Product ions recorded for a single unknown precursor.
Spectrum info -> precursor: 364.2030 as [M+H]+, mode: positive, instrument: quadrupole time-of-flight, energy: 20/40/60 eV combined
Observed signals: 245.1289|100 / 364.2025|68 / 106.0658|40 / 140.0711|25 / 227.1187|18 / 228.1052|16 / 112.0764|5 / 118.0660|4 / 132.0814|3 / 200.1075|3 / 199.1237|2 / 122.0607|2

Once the [M+H]+ adduct is accounted for, M = 364.2030 - 1.0073 = 363.1957 Da.
Within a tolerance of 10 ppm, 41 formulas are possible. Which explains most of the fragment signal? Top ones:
C19H26FN3O3 -0.3 ppm, 100%
C20H30NO3P -1.7 ppm, 100%
C22H25N3O2 +2.9 ppm, 100%
C12H23F2N9O2 +4.0 ppm, 100%
Candidate C22H25N3O2 preferred (+2.9 ppm, RDBE 12); candidates such as C19H26FN3O3 achieve the same coverage only with more heteroatom kinds.
Can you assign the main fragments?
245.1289 C14H17N2O2+, loss of C8H9N
227.1187 C14H15N2O+, loss of C8H11NO
140.0711 C7H10NO2+, loss of C15H16N2
132.0814 C9H10N+, loss of C13H16N2O2
118.0660 C8H8N+, loss of C14H18N2O2
112.0764 C6H10NO+, loss of C16H16N2O
106.0658 C7H8N+, loss of C15H18N2O2
Cleavage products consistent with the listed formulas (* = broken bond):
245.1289 *Cc1ccccc1NC(=O)C1CC(=O)NC(C)C1
140.0711 *C(=O)C1CC(=O)NC(C)C1
132.0814 *CN1CCc2ccccc21
118.0660 *N1CCc2ccccc21
Record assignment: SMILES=CC1CC(C(=O)Nc2ccccc2CN2CCc3ccccc32)CC(=O)N1; formula=C22H25N3O2
